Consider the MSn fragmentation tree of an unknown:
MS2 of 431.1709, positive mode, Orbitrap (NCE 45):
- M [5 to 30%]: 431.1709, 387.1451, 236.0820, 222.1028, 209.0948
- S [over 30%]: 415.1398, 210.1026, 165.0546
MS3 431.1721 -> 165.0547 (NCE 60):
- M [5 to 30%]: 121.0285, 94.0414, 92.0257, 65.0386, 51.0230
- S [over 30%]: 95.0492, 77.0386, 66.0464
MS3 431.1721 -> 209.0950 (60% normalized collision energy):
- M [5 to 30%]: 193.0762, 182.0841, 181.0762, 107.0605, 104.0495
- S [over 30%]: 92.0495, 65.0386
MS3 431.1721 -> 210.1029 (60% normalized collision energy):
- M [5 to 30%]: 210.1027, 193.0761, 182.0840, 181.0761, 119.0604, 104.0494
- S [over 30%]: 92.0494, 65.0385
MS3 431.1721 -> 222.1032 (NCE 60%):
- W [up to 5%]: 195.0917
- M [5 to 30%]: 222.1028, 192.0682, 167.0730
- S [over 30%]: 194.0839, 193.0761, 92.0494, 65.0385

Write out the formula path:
C24H23N4O4+ -(C15H14N4O)-> C9H9O3+
C24H23N4O4+ -(C11H11NO4)-> C13H12N3+
C24H23N4O4+ -(C10H11NO4)-> C14H12N3+
adduct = [M+H]+
formula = C24H22N4O4
smiles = c1(OC)ccc(C(=O)NCC(=O)Nc2ccc(-n3cnc4ccccc43)cc2)cc1OC
